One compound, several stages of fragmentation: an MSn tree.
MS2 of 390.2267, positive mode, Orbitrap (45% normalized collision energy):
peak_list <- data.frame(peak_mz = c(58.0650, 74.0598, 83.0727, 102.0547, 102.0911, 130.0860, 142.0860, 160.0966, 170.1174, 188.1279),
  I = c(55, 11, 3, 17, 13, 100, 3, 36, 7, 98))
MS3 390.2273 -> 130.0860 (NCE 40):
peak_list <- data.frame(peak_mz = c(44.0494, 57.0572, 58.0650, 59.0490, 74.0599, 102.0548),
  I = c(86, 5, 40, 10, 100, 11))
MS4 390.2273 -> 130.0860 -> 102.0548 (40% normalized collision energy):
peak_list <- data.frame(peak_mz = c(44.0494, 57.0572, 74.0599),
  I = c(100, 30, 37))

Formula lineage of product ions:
C22H32NO5+ -(C16H20O3)-> C6H12NO2+ -(C2H4)-> C4H8NO2+
1. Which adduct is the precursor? [M]+
2. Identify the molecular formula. C22H32NO5+
3. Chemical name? Sofpironium
4. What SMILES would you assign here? CCOC(=O)C[N+]1(C)CCC(OC(=O)C(O)(c2ccccc2)C2CCCC2)C1
